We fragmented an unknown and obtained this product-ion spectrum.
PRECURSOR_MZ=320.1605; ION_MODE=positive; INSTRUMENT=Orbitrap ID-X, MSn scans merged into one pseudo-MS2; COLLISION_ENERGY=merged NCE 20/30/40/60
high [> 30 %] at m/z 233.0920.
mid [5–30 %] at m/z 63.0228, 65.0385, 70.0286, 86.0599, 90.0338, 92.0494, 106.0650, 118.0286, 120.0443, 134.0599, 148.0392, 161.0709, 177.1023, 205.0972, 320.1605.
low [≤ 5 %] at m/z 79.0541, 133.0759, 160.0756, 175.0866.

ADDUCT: [M+H]+
FORMULA: C16H21N3O4
SMILES: Nc1cc(C(=O)N2CCOCC2)cc(C(=O)N2CCOCC2)c1
